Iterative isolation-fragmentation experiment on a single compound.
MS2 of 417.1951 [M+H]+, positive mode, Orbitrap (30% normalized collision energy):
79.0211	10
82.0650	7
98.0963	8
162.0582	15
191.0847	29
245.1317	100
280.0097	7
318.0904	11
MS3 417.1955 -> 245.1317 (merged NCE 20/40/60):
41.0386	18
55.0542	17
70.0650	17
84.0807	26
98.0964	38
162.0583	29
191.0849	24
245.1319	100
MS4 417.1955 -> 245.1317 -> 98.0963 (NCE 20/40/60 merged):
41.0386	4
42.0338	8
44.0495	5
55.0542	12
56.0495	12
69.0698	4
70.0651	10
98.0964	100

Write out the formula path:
C21H29N4O3S+ -(C10H8N2O)-> C11H21N2O2S+ -(C5H9NO2S)-> C6H12N+
Q: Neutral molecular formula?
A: C21H28N4O3S
Q: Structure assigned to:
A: 1-[(3-{[(6-phenylpyridazin-3-yl)oxy]methyl}pyrrolidin-1-yl)sulfonyl]azepane
Q: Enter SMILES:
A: O=S(=O)(N1CCCCCC1)N1CCC(COc2ccc(-c3ccccc3)nn2)C1
